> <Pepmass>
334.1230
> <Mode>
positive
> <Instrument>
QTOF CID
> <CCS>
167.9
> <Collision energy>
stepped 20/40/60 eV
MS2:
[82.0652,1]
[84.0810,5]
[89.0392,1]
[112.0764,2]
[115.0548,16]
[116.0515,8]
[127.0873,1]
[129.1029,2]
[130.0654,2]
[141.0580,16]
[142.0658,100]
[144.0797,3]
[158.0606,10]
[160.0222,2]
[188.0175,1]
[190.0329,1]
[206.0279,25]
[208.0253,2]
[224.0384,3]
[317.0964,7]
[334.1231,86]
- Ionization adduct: [M+H]+
- What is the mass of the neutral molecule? 333.1147
- Elemental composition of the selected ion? C16H20N3O3S+
- Annotated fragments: 317.0964 C16H17N2O3S+, 206.0279 C10H8NO2S+, 142.0658 C10H8N+
- Propose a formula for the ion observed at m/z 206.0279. C10H8NO2S+
- In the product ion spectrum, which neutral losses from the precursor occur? H3N (ammonia) to 317.0964
- Do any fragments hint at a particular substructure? 84.0810 = tetrahydropyridinium (piperidine type)
- MolecularFormula: C16H19N3O3S
- Index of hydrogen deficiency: 9
- Which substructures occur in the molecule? amide; sulfonamide; benzene ring; pyridine; piperidine
- Propose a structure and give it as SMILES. n1cccc2ccc(C)c(S(=O)(=O)N3CCCC(C(N)=O)C3)c12
